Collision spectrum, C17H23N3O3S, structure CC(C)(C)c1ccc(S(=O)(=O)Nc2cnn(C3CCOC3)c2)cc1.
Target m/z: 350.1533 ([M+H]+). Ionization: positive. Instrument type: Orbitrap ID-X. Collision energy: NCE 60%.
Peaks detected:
# > 30 %
69.0331 [C4H5O+] / 71.0487 [C4H7O+] / 84.0552 [C3H6N3+]
# 5–30 %
41.0384 [C3H5+] / 43.0541 [C3H7+] / 57.0444 / 82.0396 [C3H4N3+] / 83.0474 [C3H5N3+] / 96.0553 [C4H6N3+] / 98.0596 / 119.0724 / 122.0708 [C6H8N3+] / 123.0785 [C6H9N3+] / 161.1068 / 181.0680 [C10H13OS+] / 256.1077
